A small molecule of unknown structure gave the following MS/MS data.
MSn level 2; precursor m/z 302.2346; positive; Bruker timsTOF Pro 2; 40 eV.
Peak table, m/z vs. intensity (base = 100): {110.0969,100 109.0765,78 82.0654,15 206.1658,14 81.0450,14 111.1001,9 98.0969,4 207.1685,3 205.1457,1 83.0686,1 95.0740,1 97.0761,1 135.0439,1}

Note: [M+H]+ assumed; M = 302.2346 - 1.0073 = 301.2273 Da.
Got 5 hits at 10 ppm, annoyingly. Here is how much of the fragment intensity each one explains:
C14H28FN5O -1.5 ppm, 88%
C17H27N5 +2.2 ppm, 94%
C16H32ClN3 -3.8 ppm, 51%
C14H31N5S -8.9 ppm, 88%
The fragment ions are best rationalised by C17H27N5 (delta +2.2 ppm, RDBE 7).
My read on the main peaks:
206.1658 C12H20N3+, loss of C5H8N2
110.0969 C7H12N+, loss of C10H16N4
109.0765 C6H9N2+, loss of C11H19N3
98.0969 C6H12N+, loss of C11H16N4
82.0654 C5H8N+, loss of C12H20N4
81.0450 C4H5N2+, loss of C13H23N3
Substructure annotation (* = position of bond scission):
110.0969 *CC1CCCCN1C*
82.0654 *C1CCCCN1*
Compound: CCn1ccnc1CN1CCCCC1Cn1nc(C)cc1C; Formula: C17H27N5
